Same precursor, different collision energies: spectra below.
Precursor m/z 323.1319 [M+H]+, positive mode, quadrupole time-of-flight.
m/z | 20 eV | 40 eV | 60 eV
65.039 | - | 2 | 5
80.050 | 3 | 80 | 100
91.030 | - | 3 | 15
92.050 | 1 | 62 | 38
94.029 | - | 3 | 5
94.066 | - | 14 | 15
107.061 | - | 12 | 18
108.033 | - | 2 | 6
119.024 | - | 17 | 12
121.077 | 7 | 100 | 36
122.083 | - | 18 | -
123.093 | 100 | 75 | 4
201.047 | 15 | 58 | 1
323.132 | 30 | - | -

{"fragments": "201.047 C8H7F2N2O2+, 119.024 C6H3N2O+, 91.030 C5H3N2+, 80.050 C5H6N+", "formula": "C15H16F2N4O2", "smiles": "CN(Cc1ccncc1)C(=O)Nc1cccc(OCC(F)F)n1"}
